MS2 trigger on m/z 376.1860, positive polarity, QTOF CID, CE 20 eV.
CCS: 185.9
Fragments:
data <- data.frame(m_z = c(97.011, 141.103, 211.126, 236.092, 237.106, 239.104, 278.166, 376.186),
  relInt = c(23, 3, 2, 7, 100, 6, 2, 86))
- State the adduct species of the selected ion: [M+H]+
- What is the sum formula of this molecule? C20H26FN3OS
- Report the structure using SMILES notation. O=C(NCCc1ccccc1F)NCC1CCN(Cc2cccs2)CC1
